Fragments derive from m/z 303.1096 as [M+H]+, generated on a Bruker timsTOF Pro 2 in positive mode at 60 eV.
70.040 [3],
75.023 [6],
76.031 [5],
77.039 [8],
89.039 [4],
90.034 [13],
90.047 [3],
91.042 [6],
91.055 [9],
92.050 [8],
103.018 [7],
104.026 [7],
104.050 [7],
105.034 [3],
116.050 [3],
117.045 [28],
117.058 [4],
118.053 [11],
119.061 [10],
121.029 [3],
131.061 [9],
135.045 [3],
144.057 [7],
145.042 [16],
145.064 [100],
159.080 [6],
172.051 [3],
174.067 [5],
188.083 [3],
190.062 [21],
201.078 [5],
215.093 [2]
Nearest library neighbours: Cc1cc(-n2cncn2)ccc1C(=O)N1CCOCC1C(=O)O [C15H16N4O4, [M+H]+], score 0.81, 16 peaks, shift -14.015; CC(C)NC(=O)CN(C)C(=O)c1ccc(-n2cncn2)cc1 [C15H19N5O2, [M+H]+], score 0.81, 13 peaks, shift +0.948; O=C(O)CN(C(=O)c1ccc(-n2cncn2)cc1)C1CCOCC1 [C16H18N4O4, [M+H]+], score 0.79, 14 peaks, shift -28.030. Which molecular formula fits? C14H14N4O4. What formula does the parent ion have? C14H15N4O4+. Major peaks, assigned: 144.057 C8H6N3+, 104.050 C7H6N+, 92.050 C6H6N+, 90.034 C6H4N+, 77.039 C6H5+. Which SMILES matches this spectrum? O=C(O)C1COCCN1C(=O)c1ccc(-n2cncn2)cc1.
